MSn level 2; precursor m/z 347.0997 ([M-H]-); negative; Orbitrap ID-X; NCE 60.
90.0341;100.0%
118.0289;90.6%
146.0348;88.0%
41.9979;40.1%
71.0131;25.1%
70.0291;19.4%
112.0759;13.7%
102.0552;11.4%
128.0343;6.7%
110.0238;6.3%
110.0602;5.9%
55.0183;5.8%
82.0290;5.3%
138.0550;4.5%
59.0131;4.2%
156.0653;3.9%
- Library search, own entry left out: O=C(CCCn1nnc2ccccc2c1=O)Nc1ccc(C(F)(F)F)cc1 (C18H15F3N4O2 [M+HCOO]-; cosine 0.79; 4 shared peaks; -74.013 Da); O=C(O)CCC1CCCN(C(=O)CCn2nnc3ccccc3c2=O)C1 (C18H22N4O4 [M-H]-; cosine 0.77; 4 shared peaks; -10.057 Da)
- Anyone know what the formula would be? C15H16N4O6
- Write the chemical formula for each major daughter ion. 55.0183 C3H3O-; 41.9979 CNO-
- Substructures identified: carboxylic acid, amide, benzene ring
- Translate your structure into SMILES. O=C(O)CCC(NC(=O)CCn1nnc2ccccc2c1=O)C(=O)O
